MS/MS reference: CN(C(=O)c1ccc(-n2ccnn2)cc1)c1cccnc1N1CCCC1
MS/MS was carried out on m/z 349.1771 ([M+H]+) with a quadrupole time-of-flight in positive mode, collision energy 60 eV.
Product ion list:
Dominant (> 30 %) at m/z 89.0390 [C7H5+],104.0262,116.0499 [C8H6N+],144.0450.
Intermediate (5–30 %) at m/z 75.0233 [C6H3+],76.0307 [C6H4+].
Minor (≤ 5 %) at m/z 74.0153 [C6H2+],134.0718 [C7H8N3+].
CCS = 188.5
